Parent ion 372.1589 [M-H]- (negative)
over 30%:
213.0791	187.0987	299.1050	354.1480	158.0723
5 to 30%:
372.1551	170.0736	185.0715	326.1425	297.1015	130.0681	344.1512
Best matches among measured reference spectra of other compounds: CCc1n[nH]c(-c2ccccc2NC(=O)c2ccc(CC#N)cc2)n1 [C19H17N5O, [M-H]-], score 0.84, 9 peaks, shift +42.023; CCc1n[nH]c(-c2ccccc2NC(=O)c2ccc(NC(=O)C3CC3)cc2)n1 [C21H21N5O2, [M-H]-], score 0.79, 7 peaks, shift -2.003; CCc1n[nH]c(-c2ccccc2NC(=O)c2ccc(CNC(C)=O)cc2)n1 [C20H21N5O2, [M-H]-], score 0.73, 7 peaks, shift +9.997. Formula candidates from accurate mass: C20H19N7O (+2.9 ppm), C11H25ClFN7O4 (+5.7 ppm), C17H25F2N3O2S (+7.0 ppm), C12H26F2N5O4P (-7.7 ppm); 71 CHNOPSFCl formulas within 10 ppm. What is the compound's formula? C20H19N7O. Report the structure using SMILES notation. c1cc(C(=O)Nc2ccccc2-c2nc(CC)n[nH]2)ccc1-c1nnc(C)[nH]1. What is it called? N-[2-(3-ethyl-1H-1,2,4-triazol-5-yl)phenyl]-4-(5-methyl-4H-1,2,4-triazol-3-yl)benzamide. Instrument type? Bruker timsTOF Pro 2. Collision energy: 40 eV. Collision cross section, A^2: 201.7.
